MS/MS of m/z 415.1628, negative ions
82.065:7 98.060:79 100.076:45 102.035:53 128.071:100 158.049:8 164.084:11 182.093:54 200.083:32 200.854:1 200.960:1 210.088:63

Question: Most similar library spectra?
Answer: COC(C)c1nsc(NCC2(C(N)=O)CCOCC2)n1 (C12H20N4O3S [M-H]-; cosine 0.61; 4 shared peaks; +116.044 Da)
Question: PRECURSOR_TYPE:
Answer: [M+HCOO]-
Question: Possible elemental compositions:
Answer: C19H22N4O4 (+1.3 ppm), C14H23ClN8O2 (+3.6 ppm), C14H28FN2O6P (-6.2 ppm), C22H24ClFN2 (+9.2 ppm); 78 CHNOPSFCl formulas within 10 ppm
Question: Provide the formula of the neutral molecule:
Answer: C19H22N4O4
Question: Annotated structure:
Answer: c1(C(=O)NCC=C)cccc(-c2noc(CN3CCCCC(O)C3=O)n2)c1
Question: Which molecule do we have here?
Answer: 3-{5-[(3-hydroxy-2-oxoazepan-1-yl)methyl]-1,2,4-oxadiazol-3-yl}-N-(prop-2-en-1-yl)benzamide
Question: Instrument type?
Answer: Bruker timsTOF Pro 2
Question: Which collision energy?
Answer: 60 eV
Question: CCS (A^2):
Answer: 198.3
